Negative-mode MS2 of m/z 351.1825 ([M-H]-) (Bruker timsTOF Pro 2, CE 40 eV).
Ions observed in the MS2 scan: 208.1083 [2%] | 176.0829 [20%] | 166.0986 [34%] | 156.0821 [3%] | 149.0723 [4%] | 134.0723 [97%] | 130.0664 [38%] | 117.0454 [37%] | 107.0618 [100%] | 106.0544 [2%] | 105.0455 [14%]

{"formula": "C20H24N4O2", "groups": "amide, methoxy, benzene ring, indole, pyrrolidine, imidazole", "smiles": "COC1CC(c2ncc[nH]2)N(C(=O)CCc2c[nH]c3c(C)cccc23)C1", "name": "1-[(4R)-2-(1H-imidazol-2-yl)-4-methoxypyrrolidin-1-yl]-3-(7-methyl-1H-indol-3-yl)propan-1-one"}
